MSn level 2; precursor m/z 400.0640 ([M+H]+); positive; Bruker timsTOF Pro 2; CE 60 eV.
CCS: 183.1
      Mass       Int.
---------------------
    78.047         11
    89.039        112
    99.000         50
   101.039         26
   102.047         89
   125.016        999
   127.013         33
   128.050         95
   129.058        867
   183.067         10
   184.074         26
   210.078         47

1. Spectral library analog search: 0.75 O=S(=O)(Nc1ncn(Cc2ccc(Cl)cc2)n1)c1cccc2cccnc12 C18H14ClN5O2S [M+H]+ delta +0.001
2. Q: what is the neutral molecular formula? C18H14ClN5O2S
3. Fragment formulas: 129.058 C9H7N+, 128.050 C9H6N+, 125.016 C7H6Cl+, 89.039 C7H5+
4. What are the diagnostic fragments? 125.016 = chlorobenzyl
5. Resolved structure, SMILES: O=S(=O)(Nc1ncn(Cc2ccc(Cl)cc2)n1)c1cnc2ccccc2c1
